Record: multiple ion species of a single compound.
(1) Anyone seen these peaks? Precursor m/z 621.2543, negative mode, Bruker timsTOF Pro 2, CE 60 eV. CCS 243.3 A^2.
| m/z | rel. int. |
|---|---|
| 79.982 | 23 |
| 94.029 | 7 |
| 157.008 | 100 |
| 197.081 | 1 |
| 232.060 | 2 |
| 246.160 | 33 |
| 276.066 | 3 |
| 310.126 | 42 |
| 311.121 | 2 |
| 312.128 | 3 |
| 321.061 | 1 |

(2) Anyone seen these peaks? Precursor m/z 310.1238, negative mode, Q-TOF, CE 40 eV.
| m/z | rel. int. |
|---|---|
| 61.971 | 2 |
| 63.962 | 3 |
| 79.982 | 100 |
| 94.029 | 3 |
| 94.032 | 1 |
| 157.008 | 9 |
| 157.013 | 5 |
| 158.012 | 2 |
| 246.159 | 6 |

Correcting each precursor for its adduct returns 311.1308 from 621.2543 as [2M-H]-; 311.1311 from 310.1238 as [M-H]-.
What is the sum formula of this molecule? C14H21N3O3S. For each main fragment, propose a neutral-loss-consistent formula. from the [2M-H]- precursor, 157.008 C5H5N2O2S-; 79.982 H2NO2S-. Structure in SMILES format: CC1(C)C(CNC(=O)c2ccnc(S(N)(=O)=O)c2)C1(C)C.
